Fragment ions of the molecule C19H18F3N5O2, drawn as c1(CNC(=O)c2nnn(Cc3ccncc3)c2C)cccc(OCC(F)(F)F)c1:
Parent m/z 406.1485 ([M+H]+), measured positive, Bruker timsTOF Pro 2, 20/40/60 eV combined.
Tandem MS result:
93.058	999
145.076	193
146.074	214
147.089	185
173.071	231
189.053	328
378.143	182
406.149	909
CCS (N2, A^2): 194.3
